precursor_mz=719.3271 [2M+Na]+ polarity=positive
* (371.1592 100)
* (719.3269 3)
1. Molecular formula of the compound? C18H24N2O5
2. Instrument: Bruker timsTOF Pro 2
3. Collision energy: 20/40/60 eV combined
4. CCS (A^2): 251.8
